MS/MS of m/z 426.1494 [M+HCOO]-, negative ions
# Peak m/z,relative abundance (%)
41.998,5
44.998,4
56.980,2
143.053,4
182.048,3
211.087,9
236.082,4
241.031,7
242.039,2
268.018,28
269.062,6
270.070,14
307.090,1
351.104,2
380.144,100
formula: C21H23N3O2S
neutral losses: CH2O2 (formic acid from the adduct) to 380.144
rdbe: 12
groups: amide, lactam, benzene ring, pyridine
smiles: CCN1C(=O)c2cccnc2Sc2cc(NC(=O)C3CCCCC3)ccc21
name: N-(6-ETHYL-5-OXO-5,6-DIHYDROPYRIDO[2,3-B][1,5]BENZOTHIAZEPIN-9-YL)CYCLOHEXANECARBOXAMIDE
instrument: Orbitrap ID-X
collision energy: merged NCE 15/20/60
